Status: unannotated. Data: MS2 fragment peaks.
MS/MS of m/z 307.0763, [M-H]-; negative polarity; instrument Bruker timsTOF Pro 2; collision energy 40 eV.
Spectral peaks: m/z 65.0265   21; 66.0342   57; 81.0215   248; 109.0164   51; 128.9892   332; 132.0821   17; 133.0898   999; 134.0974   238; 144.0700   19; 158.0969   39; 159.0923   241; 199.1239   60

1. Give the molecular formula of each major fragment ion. 134.0974 C9H12N-; 133.0898 C9H11N-; 128.9892 C4H3NO2S-; 109.0164 C5H3NO2-; 66.0342 C4H4N-
2. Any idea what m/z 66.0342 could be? C4H4N-
3. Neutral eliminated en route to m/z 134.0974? C5H3NO4S
4. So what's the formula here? C14H16N2O4S
5. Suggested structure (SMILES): CC(C)c1cccc(NS(=O)(=O)c2c[nH]c(C(=O)O)c2)c1
